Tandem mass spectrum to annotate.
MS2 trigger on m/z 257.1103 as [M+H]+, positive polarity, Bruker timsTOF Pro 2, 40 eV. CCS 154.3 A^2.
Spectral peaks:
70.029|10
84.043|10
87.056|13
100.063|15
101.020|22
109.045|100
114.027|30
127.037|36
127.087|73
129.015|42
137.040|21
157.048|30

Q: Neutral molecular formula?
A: C12H14F2N2O2
Q: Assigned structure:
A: C=CCNC(=O)NCCOc1ccc(F)cc1F
